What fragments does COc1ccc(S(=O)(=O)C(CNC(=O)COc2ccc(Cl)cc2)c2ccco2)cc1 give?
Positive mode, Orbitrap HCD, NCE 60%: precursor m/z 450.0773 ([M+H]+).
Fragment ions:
m=55.0176 i=175
m=67.0539 i=123
m=68.0491 i=55
m=79.0539 i=62
m=81.0332 i=64
m=82.0648 i=66
m=93.0569 i=45
m=94.0648 i=380
m=95.0488 i=362
m=107.0488 i=104
m=110.0596 i=170
m=113.0149 i=502
m=122.0596 i=613
m=123.0674 i=81
m=129.0099 i=73
m=133.0519 i=92
m=139.0054 i=176
m=141.0098 i=999
m=151.0625 i=46
